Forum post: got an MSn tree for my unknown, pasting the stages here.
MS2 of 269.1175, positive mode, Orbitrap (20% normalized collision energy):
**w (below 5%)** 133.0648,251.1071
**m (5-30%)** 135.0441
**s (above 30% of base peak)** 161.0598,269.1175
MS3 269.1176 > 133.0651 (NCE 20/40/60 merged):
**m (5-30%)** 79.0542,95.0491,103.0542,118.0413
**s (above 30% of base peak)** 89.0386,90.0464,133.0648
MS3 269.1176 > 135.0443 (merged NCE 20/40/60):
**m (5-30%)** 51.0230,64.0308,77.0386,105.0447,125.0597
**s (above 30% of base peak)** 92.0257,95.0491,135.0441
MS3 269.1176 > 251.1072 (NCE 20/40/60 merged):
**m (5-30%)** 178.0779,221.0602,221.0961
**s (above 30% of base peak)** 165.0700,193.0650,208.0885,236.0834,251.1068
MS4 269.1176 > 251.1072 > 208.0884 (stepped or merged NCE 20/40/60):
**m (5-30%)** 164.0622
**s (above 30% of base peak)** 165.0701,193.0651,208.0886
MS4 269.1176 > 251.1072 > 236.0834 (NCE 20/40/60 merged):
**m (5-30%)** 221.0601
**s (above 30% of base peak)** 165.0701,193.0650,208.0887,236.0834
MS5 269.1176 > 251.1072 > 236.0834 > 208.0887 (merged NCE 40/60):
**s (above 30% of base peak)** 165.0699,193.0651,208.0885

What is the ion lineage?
C17H17O3+ -(C8H8O2)-> C9H9O+
C17H17O3+ -(C9H10O)-> C8H7O2+
C17H17O3+ -(H2O)-> C17H15O2+ -(C2H3O)-> C15H12O+
C17H17O3+ -(H2O)-> C17H15O2+ -(CH3)-> C16H12O2+ -(CO)-> C15H12O+
{"adduct": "[M+H]+", "formula": "C17H16O3", "class": "Phenylpropanoids and polyketides > Linear 1,3-diarylpropanoids > Chalcones and dihydrochalcones", "smiles": "COc1ccc(C=CC(=O)c2ccc(OC)cc2)cc1", "name": "4,4'-Dimethoxychalcone"}
